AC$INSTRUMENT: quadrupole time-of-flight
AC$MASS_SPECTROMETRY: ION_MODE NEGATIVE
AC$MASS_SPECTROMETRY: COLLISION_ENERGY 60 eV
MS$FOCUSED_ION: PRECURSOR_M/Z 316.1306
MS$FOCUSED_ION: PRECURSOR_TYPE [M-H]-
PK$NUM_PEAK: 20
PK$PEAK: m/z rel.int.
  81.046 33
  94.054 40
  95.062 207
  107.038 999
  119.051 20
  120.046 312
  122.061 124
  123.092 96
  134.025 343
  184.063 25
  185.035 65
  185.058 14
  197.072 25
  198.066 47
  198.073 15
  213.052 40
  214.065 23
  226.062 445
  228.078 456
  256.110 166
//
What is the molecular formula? C16H19N3O4
What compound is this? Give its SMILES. OC(=O)c1ccc(NC(=O)c2c(C)nn(CC)c2C)cc1OC
